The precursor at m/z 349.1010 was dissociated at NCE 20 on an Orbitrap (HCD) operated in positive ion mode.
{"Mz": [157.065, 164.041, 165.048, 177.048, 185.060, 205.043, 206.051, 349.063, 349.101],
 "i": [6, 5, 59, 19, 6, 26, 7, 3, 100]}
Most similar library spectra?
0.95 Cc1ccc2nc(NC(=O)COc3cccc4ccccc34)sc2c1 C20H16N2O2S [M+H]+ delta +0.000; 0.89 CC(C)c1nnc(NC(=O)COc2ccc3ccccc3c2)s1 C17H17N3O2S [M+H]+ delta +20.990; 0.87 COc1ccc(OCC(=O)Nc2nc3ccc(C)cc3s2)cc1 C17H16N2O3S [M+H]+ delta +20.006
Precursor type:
[M+H]+
Determine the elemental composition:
C20H16N2O2S
What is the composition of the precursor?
C20H17N2O2S+
Propose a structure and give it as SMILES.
Cc1cccc2sc(NC(=O)COc3ccc4ccccc4c3)nc12
Record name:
N-(4-methylbenzo[d]thiazol-2-yl)-2-(naphthalen-2-yloxy)acetamide
